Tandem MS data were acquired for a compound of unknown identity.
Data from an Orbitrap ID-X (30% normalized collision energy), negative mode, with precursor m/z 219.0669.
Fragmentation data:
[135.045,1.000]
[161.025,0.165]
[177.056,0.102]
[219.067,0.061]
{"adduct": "[M-H]-", "formula": "C12H12O4", "smiles": "CC(=O)C=C(O)C=Cc1ccc(O)c(O)c1", "name": "hispolon", "main_family": "Hymenochaetaceae"}
